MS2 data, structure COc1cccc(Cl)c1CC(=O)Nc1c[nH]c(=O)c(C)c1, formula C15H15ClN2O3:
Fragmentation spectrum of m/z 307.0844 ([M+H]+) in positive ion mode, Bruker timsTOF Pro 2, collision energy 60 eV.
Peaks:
{"peaks": {"80.0497": [43, "C5H6N+"], "93.0450": [27, "C5H5N2+"], "105.0452": [38, "C6H5N2+"], "107.0608": [70, "C6H7N2+"], "125.0158": [79, "C7H6Cl+"], "133.0403": [100, "C7H5N2O+"], "151.0508": [48, "C7H7N2O2+"]}}
CCS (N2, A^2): 173.3
